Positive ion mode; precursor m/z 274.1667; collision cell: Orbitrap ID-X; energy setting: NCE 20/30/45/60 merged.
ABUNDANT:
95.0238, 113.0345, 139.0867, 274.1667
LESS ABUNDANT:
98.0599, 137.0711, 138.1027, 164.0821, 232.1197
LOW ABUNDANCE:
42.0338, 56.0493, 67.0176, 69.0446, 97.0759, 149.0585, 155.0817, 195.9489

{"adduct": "[M+H]+", "formula": "C14H19N5O", "smiles": "CCc1cc(NC(=O)c2ccnn2C(C)C)nc(C)n1"}
